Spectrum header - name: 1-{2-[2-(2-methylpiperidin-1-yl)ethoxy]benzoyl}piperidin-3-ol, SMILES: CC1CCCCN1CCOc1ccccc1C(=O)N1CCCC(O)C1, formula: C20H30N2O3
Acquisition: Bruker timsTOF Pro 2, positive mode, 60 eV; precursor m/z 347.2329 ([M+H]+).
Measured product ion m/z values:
m/z (Th)	I(rel) [%]	assignment
126.1286	100.0	C8H16N+
83.0861	6.4	C6H11+
110.0971	5.5	C7H12N+
98.0968	5.4	C6H12N+
128.1077	5.0	C7H14NO+
121.0296	3.6	C7H5O2+
97.0890	3.2	C6H11N+
